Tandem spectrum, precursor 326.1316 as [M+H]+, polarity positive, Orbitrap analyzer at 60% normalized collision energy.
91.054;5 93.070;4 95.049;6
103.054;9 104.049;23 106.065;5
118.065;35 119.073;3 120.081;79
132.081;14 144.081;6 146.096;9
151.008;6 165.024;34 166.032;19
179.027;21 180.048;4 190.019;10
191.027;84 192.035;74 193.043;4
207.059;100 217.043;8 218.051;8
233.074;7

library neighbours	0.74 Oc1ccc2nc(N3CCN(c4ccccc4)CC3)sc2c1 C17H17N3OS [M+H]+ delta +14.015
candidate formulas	C15H17F2N3O3 (+1.6 ppm), C18H19N3OS (-1.7 ppm), C12H18F3N3O4 (-1.9 ppm), C11H16FN9S (+3.0 ppm), C14H22ClF2NO3 (-4.0 ppm); 22 CHNOPSFCl formulas within 5 ppm
formula	C18H19N3OS
precursor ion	C18H20N3OS+
fragments	207.059 C10H11N2OS+, 191.027 C9H7N2OS+, 120.081 C8H10N+
smiles	c1(N2CCN(c3nc4c(OC)cccc4s3)CC2)ccccc1
name	4-methoxy-2-(4-phenylpiperazin-1-yl)-1,3-benzothiazole
